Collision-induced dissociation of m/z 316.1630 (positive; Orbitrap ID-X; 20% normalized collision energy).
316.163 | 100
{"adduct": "[M+H]+", "candidate_formulas": "C15H20F3N3O (-0.4 ppm), C9H22FN5O6 (+1.0 ppm), C17H24ClF2N (-2.6 ppm), C12H21N5O5 (+4.6 ppm), C11H22N7O2P (-4.9 ppm); 16 CHNOPSFCl formulas within 5 ppm", "formula": "C15H20F3N3O", "precursor_ion": "C15H21F3N3O+"}
